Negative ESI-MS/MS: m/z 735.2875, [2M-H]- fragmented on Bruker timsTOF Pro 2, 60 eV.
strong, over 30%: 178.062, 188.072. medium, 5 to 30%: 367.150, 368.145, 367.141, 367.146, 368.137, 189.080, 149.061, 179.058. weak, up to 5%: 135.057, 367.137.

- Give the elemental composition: C19H20N4O4
- Precursor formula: C38H39N8O8-
- Can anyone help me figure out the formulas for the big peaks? 367.141 C19H19N4O4-; 188.072 C11H10NO2-; 178.062 C8H8N3O2-
- Suggested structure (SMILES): Cc1cc(C)cc(C(=O)NCC(=O)Nc2cc(C(N)=O)cc(C(N)=O)c2)c1
